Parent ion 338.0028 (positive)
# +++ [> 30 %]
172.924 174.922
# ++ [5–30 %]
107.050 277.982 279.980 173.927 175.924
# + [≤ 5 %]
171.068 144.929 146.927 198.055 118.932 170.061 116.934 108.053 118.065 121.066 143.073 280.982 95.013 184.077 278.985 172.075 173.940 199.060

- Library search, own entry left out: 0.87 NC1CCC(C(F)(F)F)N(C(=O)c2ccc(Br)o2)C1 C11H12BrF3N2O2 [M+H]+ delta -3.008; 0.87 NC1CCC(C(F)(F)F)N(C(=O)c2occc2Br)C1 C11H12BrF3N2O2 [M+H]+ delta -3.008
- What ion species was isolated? [M+H]+
- Neutral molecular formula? C14H12BrNO4
- What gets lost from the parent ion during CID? C2H4O2 (acetic acid) to 277.982
- Putative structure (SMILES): c1cc(CCC(=O)O)ccc1NC(=O)c1coc(Br)c1
- MS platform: Bruker timsTOF Pro 2
- Energy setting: 40 eV
- Collision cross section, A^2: 172.2
